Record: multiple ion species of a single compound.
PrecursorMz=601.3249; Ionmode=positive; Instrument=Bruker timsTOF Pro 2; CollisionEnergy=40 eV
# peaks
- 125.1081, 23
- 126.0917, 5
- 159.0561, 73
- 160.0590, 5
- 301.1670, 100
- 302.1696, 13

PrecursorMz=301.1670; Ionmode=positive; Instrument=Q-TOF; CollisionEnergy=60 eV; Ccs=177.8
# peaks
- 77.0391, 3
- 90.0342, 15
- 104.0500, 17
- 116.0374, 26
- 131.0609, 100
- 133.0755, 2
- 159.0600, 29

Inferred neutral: 300.1588 from 601.3249 as [2M+H]+; 300.1597 from 301.1670 as [M+H]+
Which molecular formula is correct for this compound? C16H20N4O2. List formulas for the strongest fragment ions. from the [M+H]+ precursor, 131.0609 C8H7N2+; 116.0374 C7H4N2+; 90.0342 C6H4N+. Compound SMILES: C(=O)(NC(C)CN1CCCC1=O)c1ccc2c(c1)ncn2C.
